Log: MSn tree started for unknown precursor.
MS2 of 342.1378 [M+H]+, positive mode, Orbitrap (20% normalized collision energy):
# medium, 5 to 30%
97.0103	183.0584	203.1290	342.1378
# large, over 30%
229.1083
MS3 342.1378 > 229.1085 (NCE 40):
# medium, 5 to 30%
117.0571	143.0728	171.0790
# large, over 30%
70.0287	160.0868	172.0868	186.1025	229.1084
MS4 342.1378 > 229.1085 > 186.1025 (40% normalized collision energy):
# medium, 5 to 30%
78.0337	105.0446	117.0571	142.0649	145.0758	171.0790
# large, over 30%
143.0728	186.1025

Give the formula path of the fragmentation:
C17H20N5OS+ -(C5H7NS)-> C12H13N4O+ -(CHNO)-> C11H12N3+
{"formula": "C17H19N5OS", "smiles": "Cc1cc(-c2cccnc2)nn1CCNC(=O)NCc1cccs1"}
